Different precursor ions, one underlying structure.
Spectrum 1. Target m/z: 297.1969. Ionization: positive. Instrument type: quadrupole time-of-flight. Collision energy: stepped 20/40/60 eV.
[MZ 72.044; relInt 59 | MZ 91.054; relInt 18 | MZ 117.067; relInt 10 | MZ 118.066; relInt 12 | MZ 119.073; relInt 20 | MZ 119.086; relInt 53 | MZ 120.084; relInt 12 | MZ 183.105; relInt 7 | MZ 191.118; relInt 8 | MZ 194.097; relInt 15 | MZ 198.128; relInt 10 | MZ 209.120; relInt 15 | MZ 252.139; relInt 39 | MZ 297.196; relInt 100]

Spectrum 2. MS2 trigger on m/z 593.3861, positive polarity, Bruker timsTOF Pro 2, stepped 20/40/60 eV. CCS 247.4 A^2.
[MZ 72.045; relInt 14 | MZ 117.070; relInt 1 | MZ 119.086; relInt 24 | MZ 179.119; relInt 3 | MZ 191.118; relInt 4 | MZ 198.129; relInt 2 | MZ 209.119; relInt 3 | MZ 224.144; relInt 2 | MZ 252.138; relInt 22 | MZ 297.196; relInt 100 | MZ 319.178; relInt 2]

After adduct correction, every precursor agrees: 296.1896 from 297.1969 as [M+H]+; 296.1894 from 593.3861 as [2M+H]+.
1. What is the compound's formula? C19H24N2O
2. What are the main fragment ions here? from the [2M+H]+ precursor, 297.196 C19H25N2O+; 252.138 C17H18NO+; 191.118 C11H15N2O+; 119.086 C9H11+; 72.045 C3H6NO+
3. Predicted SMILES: Cc1ccc(CCNc2cc(C(=O)N(C)C)ccc2C)cc1
